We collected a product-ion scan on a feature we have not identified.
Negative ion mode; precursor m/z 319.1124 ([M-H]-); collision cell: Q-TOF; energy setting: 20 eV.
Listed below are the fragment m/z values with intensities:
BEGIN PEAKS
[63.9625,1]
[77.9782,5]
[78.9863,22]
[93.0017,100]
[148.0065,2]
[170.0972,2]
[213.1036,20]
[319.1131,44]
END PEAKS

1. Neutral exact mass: 320.1195
2. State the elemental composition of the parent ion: C16H19N2O3S-
3. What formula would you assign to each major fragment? 213.1036 C13H13N2O-, 93.0017 C2H5O2S-, 78.9863 CH3O2S-
4. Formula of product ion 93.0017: C2H5O2S-
5. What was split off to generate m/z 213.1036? C3H6O2S
6. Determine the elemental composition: C16H20N2O3S
7. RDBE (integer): 8
8. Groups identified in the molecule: urea, benzene ring
9. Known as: 3-(2-methanesulfonylethyl)-1-methyl-1-[(naphthalen-1-yl)methyl]urea
10. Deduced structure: CN(Cc1cccc2ccccc12)C(=O)NCCS(C)(=O)=O
